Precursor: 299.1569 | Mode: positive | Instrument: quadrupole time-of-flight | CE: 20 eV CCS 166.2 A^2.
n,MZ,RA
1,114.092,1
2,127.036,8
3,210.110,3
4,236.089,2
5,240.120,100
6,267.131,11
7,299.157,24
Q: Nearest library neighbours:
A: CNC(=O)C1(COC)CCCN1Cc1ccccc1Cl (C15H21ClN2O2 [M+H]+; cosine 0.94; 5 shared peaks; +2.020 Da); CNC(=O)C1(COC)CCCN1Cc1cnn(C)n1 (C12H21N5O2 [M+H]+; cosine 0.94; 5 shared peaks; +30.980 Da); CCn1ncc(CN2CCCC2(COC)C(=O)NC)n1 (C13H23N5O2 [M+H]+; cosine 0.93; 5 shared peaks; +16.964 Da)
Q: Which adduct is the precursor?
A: [M+H]+
Q: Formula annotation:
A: C15H20F2N2O2
Q: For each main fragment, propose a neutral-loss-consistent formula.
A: 267.131 C14H17F2N2O+; 240.120 C13H16F2NO+; 127.036 C7H5F2+
Q: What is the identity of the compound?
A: 1-[(3,4-difluorophenyl)methyl]-2-(methoxymethyl)-N-methylpyrrolidine-2-carboxamide
Q: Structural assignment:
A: CNC(=O)C1(COC)CCCN1Cc1ccc(F)c(F)c1
